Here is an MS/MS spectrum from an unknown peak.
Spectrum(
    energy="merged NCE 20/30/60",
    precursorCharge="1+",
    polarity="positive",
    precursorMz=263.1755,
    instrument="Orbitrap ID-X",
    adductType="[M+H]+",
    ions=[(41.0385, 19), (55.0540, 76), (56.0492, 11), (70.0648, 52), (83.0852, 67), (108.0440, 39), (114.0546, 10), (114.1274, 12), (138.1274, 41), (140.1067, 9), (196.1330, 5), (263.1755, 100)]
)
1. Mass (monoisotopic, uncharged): 262.1681
2. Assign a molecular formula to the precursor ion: C15H23N2O2+
3. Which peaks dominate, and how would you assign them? 138.1274 C9H16N+, 114.1274 C7H16N+, 108.0440 C6H6NO+, 83.0852 C6H11+, 70.0648 C4H8N+, 56.0492 C3H6N+, 55.0540 C4H7+, 41.0385 C3H5+
4. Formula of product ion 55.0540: C4H7+
5. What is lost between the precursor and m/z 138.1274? C6H7NO2
6. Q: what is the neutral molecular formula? C15H22N2O2
7. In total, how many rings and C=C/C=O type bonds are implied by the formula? 6
8. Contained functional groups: amide
9. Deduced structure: CN(CC1CCCC1)C(=O)Cc1cc(C2CC2)no1
